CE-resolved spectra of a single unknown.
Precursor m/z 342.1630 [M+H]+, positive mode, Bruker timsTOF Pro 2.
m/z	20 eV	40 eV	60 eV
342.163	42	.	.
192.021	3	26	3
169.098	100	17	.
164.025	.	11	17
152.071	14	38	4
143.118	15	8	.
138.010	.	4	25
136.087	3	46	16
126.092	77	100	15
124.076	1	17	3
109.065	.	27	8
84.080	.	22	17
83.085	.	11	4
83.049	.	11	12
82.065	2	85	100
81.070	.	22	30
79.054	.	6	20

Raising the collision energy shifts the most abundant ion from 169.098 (C8H13N2O2+) to 82.065 (C5H8N+).
1. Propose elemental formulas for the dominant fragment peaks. 169.098 C8H13N2O2+, 152.071 C8H10NO2+, 143.118 C7H15N2O+, 136.087 C7H10N3+, 126.092 C7H12NO+, 124.076 C7H10NO+, 109.065 C7H9O+, 84.080 C5H10N+
2. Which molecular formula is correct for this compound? C16H21F2N3O3
3. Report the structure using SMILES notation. NC(=O)CC1CCN(C(=O)NCCOc2ccc(F)cc2F)CC1
4. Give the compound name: 4-(carbamoylmethyl)-N-[2-(2,4-difluorophenoxy)ethyl]piperidine-1-carboxamide
